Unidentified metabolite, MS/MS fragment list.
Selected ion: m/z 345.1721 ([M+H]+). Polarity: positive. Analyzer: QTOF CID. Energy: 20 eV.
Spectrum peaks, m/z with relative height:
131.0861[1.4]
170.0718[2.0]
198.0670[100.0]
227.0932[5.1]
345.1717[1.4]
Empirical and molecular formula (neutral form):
C21H20N4O
Top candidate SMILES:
N1(C(=O)c2cccc(Nc3cnccn3)c2)CC(C)C1c1ccccc1
Compound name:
N-[3-(3-methyl-2-phenylazetidine-1-carbonyl)phenyl]pyrazin-2-amine
